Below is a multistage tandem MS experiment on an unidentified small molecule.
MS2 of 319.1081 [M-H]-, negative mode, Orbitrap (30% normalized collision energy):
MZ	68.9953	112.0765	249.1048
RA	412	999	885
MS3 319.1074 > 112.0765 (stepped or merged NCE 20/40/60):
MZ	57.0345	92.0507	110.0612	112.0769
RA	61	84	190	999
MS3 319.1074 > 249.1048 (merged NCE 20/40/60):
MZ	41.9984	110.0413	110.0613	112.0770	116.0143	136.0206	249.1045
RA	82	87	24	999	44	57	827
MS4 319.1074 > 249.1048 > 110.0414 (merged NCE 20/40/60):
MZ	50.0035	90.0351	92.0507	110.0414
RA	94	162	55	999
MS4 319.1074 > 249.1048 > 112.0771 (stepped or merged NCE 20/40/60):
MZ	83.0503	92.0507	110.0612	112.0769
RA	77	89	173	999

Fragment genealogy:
C14H15F4N2O2- -(C8H5F4NO)-> C6H10NO-
C14H15F4N2O2- -(CHF3)-> C13H14FN2O2- -(C7H9NO2)-> C6H5FN-
C14H15F4N2O2- -(CHF3)-> C13H14FN2O2- -(C7H4FNO)-> C6H10NO-
- Neutral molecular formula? C14H16F4N2O2
- Resolved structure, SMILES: O=C(Nc1cccc(F)c1)N1CCC(C(O)C(F)(F)F)CC1
